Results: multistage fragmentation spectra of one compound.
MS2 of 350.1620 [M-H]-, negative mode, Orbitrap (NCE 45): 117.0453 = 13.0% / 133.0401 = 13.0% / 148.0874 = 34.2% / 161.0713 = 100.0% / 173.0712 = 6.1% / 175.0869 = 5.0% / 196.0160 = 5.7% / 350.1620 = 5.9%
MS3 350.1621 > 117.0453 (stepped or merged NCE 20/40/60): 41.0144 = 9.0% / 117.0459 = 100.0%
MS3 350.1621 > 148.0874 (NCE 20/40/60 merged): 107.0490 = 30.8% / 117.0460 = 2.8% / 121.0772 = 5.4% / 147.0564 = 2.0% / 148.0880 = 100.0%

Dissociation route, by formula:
C19H20N5O2- -(C12H15N3O2)-> C7H5N2-
C19H20N5O2- -(C11H10N2O2)-> C8H10N3-
Q: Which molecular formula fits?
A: C19H21N5O2
Q: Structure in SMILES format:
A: CCn1c(=O)n(CC(=O)Nc2cnc(CC3CC3)nc2)c2ccccc21
